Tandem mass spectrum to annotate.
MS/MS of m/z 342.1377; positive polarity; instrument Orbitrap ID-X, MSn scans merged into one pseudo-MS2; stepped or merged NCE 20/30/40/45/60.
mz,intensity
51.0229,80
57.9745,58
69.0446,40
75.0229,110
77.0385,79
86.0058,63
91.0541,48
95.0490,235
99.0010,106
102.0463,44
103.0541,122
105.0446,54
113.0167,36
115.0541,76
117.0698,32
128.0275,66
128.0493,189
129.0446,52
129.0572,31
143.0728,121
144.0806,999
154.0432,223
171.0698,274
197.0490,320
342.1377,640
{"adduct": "[M+H]+", "diagnostic_ions": "77.0385 = phenyl", "formula": "C17H19N5OS", "smiles": "Cc1nnc(N2CC(NC(=O)Cc3cn(C)c4ccccc34)C2)s1", "name": "N-[1-(5-methyl-1,3,4-thiadiazol-2-yl)azetidin-3-yl]-2-(1-methyl-1H-indol-3-yl)acetamide"}
